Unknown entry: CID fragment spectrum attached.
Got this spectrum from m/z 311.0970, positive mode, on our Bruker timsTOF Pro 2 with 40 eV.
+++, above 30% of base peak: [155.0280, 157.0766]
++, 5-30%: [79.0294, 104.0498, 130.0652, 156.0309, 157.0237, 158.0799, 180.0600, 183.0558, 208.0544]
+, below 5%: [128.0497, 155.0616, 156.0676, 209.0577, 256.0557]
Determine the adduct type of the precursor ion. [M+H]+
State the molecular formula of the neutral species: C16H14N4OS
Give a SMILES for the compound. O=C(Nc1nc(CC)cs1)c1cnc(-c2ccccc2)nc1
